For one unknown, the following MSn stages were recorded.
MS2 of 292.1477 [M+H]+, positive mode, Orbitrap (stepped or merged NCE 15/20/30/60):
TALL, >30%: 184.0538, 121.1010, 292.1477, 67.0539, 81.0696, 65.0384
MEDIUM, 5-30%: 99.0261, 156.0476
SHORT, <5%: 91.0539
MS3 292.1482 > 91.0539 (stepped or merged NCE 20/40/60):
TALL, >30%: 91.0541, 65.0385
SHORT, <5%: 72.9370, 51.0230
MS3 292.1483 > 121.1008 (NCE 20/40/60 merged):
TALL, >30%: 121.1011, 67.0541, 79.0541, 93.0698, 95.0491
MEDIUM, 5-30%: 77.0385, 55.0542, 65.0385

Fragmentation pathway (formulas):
C15H22N3OS+ -(C8H15N3OS)-> C7H7+
C15H22N3OS+ -(C6H9N3OS)-> C9H13+
{"formula": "C15H21N3OS", "smiles": "O=C(c1csnn1)N(CCC1CC2CCC1C2)C1CC1"}
